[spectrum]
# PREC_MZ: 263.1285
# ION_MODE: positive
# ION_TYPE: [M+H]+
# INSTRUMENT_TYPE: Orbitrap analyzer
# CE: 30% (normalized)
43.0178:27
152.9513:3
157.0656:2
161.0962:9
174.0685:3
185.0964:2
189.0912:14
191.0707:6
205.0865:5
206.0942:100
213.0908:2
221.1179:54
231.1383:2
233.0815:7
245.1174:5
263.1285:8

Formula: C15H18O4. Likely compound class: Terpene lactones. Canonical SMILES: C12CC3(C)C(=CC(=O)C3O)C(C)CC1OC(=O)C2=C. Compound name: 1-Dehydroperuvinine. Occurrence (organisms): Parthenium tomentosum.
